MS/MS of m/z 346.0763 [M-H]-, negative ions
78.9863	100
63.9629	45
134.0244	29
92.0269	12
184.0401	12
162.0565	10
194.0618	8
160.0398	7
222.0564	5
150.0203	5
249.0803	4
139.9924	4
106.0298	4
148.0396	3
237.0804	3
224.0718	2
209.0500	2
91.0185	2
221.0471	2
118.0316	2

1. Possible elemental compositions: C12H20F3NO3S2 (-0.3 ppm), C14H19Cl2F4N (+1.5 ppm), C17H17NO5S (+2.4 ppm), C9H20Cl2FN7S (-7.6 ppm); 85 CHNOPSFCl formulas within 10 ppm
2. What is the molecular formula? C17H17NO5S
3. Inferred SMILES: CS(=O)(=O)c1cccc(C(=O)Nc2ccc3c(c2)OCCCO3)c1
4. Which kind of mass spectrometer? Bruker timsTOF Pro 2
5. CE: 60 eV
6. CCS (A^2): 188.4
